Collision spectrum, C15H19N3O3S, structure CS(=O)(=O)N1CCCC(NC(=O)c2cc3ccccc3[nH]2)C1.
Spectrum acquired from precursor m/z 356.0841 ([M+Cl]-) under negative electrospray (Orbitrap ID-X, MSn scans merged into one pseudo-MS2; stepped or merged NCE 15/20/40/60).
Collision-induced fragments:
above 30% of base peak: 93.997; 116.051; 242.130; 320.107
5-30%: 41.998; 159.056; 225.103; 356.084
